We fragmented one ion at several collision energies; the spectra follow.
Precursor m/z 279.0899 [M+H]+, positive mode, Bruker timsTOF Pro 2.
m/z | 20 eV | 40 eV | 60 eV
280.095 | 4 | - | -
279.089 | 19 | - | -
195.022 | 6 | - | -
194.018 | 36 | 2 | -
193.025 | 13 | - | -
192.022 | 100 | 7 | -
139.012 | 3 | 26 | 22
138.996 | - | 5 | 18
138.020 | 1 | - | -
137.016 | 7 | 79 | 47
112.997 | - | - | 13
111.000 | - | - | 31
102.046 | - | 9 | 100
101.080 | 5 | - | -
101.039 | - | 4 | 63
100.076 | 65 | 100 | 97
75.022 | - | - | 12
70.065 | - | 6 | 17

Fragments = 192.022 C10H7ClNO+; 111.000 C6H4Cl+; 100.076 C5H10NO+; 75.022 C6H3+; 70.065 C4H8N+
Formula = C14H15ClN2O2
Name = 4-{[5-(3-chlorophenyl)-1,3-oxazol-2-yl]methyl}morpholine
Smiles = Clc1cccc(-c2cnc(CN3CCOCC3)o2)c1
